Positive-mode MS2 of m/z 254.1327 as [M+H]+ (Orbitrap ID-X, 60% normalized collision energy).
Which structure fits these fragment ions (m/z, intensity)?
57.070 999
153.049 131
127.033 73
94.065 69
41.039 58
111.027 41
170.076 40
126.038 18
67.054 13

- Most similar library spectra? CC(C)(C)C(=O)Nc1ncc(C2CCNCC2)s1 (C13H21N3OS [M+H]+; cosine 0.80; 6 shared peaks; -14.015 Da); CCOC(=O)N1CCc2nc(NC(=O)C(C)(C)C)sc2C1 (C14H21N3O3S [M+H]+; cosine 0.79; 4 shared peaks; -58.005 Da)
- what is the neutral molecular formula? C12H19N3OS
- Assigned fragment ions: 170.076 C7H12N3S+; 153.049 C7H9N2S+; 127.033 C5H7N2S+; 57.070 C4H9+; 41.039 C3H5+
- Compound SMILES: CC(C)(C)C(=O)Nc1nc2c(s1)CC(N)CC2
- Compound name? N-[(6S)-6-amino-4,5,6,7-tetrahydro-1,3-benzothiazol-2-yl]-2,2-dimethylpropanamide
